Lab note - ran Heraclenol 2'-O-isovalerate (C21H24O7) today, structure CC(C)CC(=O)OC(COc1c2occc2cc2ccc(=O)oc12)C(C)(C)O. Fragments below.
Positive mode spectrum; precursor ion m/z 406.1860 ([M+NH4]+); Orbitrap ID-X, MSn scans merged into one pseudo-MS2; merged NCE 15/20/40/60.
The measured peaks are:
57.0699 164 C4H9+
67.0542 117 C5H7+
89.0386 161
129.0336 94
145.0285 137
147.0441 76
157.0286 105 C10H5O2+
169.1226 145 C10H17O2+
173.0237 391 C10H5O3+
199.0755 103
201.0186 180 C11H5O4+
203.0342 292 C11H7O4+
241.0863 174 C15H13O3+
269.0811 999 C16H13O4+
287.0919 207 C16H15O5+
371.1488 585 C21H23O6+
